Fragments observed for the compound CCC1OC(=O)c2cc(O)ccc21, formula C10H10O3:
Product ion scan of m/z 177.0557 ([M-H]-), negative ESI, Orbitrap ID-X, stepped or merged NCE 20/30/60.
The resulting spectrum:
<peak mz="131.0499" i="7"/> <C9H7O->, <peak mz="132.0579" i="11"/> <C9H8O->, <peak mz="133.0656" i="100"/> <C9H9O->, <peak mz="177.0556" i="43"/> <C10H9O3->
